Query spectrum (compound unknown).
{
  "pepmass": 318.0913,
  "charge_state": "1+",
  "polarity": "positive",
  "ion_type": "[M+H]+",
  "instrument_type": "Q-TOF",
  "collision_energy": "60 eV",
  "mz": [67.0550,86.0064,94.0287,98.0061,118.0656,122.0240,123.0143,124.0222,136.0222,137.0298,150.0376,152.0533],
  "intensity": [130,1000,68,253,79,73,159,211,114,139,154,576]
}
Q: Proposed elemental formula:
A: C15H15N3O3S
Q: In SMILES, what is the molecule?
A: O=C(O)c1cccc(C(=O)NC2(c3nccs3)CCCC2)n1
